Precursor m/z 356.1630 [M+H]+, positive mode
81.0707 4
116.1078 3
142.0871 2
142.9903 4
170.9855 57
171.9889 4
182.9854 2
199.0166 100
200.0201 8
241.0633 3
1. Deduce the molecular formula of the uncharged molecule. C18H26ClNO4
2. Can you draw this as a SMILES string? CCCOc1c(Cl)cc(C(=O)N2CC(C)C(CO)C2)cc1OCC
3. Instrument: Bruker timsTOF Pro 2
4. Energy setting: 40 eV
5. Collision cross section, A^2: 190.7
